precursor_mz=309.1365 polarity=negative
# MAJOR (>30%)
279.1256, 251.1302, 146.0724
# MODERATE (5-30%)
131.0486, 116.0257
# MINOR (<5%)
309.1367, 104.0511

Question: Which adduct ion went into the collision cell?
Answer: [M-H]-
Question: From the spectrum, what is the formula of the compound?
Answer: C17H18N4O2
Question: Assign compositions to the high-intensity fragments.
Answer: 279.1256 C16H15N4O-, 251.1302 C15H15N4-, 146.0724 C8H8N3-
Question: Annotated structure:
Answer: Cc1cc(C(=O)NC(CO)c2ccccc2)c2cnn(C)c2n1
Question: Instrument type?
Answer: Bruker timsTOF Pro 2
Question: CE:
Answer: stepped 20/40/60 eV
Question: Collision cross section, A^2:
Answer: 179.4
